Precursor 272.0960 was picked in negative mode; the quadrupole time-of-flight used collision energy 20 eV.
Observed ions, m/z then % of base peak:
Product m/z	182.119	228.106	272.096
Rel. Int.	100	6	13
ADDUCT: [M-H]-
NEUTRAL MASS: 273.1035
FORMULA: C12H19NO4S
SMILES: O=C(CC1CCCCO1)NC1(C(=O)O)CCSC1
